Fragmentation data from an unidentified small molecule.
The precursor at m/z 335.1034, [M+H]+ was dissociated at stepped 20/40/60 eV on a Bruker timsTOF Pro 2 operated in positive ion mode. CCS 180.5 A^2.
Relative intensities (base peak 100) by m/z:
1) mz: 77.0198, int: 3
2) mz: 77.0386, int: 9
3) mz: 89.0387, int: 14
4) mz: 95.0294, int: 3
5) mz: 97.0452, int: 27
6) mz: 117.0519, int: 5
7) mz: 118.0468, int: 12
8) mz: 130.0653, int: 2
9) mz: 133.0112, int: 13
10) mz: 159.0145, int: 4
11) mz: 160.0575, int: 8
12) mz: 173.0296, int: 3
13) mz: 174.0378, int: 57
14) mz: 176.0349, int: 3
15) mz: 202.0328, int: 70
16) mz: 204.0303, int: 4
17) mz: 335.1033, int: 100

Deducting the [M+H]+ adduct from the precursor gives 335.1034 - 1.0073 = 334.0961 Da.
Accurate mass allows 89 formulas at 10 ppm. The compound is C17H16F2N2OS (+2.9 ppm, 10 rings plus double bonds).
Peak-by-peak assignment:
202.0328 C11H8NOS+, loss of C6H9F2N
173.0296 C10H7NS+, loss of C7H10F2NO
160.0575 C7H8F2NO+, loss of C10H9NS
118.0468 C5H6F2N+, loss of C12H11NOS
117.0519 C6H7F2+, loss of C11H10N2OS
97.0452 C6H6F+, loss of C11H11FN2OS
95.0294 C6H4F+, loss of C11H13FN2OS
89.0387 C7H5+, loss of C10H12F2N2OS
77.0386 C6H5+, loss of C11H12F2N2OS; phenyl
Answer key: 4-(difluoromethylidene)-1-[4-(2-methyl-1,3-thiazol-4-yl)benzoyl]piperidine (C17H16F2N2OS); SMILES Cc1nc(-c2ccc(C(=O)N3CCC(=C(F)F)CC3)cc2)cs1
